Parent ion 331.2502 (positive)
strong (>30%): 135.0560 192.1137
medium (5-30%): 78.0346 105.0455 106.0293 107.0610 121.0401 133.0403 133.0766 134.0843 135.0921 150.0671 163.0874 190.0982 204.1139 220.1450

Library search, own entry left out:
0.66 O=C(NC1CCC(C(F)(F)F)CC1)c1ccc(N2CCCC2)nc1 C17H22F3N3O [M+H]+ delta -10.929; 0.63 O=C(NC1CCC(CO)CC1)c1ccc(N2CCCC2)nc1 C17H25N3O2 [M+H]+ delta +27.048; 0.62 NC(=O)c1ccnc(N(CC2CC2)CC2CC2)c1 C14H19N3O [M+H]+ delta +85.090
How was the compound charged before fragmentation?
[M+H]+
Which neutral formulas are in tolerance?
C17H35N2O2P (-2.1 ppm), C18H35ClN2O (-2.6 ppm), C19H30N4O (+2.9 ppm), C9H28F2N10O (+4.1 ppm), C16H34N4OS (-7.3 ppm); 10 CHNOPSFCl formulas within 10 ppm
What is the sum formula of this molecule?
C19H30N4O
Report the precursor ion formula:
C19H31N4O+
Canonical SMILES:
CCCNC(=O)c1ccc(N2CCCN(C3CCCC3)CC2)nc1
Instrument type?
Bruker timsTOF Pro 2
Collision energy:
60 eV
